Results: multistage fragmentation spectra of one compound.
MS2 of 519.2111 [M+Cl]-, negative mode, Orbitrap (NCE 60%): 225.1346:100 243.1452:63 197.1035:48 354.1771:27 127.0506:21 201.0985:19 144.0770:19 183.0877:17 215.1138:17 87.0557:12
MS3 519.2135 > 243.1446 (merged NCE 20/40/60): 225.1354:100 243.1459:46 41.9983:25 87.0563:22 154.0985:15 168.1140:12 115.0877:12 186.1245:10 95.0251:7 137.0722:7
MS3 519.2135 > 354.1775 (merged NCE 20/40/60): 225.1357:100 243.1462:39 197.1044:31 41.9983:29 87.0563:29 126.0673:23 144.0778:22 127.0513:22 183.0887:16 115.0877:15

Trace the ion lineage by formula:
C24H32ClN6O5- -(C9H8ClN)-> C15H24N5O5-
Composition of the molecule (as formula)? C24H32N6O5. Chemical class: Organic acids and derivatives > Carboxylic acids and derivatives. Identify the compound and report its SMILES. CC1NC(=O)C(Cc2c[nH]c3ccccc23)NC(=O)C(C)NC(=O)C(C(C)C)NC(=O)CNC1=O. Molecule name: Segetalin b. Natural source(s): Gypsophila vaccaria.
